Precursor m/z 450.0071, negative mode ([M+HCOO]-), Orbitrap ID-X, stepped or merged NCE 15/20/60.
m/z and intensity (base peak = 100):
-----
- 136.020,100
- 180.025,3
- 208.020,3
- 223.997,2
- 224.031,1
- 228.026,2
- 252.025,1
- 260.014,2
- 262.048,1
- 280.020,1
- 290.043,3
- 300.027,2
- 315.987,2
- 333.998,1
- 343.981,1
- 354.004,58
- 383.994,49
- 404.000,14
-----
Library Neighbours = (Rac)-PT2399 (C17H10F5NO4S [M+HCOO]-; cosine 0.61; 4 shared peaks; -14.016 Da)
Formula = C16H8F5NO4S
Precursor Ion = C17H9F5NO6S-
Name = HIF-2alpha-IN-1
Smiles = N#Cc1cc(F)cc(Oc2ccc3c(c2C(F)F)C(O)C(F)(F)S3(=O)=O)c1
